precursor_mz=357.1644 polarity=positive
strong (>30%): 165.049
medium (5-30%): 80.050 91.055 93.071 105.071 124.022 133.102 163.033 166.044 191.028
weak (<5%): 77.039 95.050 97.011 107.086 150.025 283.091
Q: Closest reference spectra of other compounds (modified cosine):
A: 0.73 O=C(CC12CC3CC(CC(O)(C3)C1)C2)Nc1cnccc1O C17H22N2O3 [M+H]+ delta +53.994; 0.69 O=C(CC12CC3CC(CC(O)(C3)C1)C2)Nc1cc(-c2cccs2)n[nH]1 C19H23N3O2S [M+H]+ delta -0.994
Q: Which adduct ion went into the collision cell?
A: [M+H]+
Q: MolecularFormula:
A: C20H24N2O2S
Q: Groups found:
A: amide, alcohol, benzene ring, thiazole
Q: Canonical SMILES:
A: Cc1nc2ccc(NC(=O)CC34CC5CC(CC(O)(C5)C3)C4)cc2s1
Q: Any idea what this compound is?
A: 2-(3-hydroxyadamantan-1-yl)-N-(2-methyl-1,3-benzothiazol-6-yl)acetamide
Q: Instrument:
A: Bruker timsTOF Pro 2
Q: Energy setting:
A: 60 eV
Q: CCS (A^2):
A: 196.6
